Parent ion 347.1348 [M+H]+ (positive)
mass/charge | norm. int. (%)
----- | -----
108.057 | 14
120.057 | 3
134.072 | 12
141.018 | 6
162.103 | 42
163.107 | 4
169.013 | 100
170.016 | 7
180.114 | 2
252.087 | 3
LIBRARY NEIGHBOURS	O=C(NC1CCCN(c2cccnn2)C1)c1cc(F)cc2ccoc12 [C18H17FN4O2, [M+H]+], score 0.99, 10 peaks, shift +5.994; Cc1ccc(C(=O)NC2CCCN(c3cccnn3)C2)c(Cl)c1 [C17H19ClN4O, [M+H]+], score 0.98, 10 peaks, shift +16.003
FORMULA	C17H19FN4OS
FRAGMENTS	169.013 C8H6FOS+; 141.018 C7H6FS+
RDBE	10
SMILES	CSc1cccc(F)c1C(=O)NC1CCCN(c2cccnn2)C1
INSTRUMENT	Bruker timsTOF Pro 2
COLLISION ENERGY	40 eV
CCS	175.9
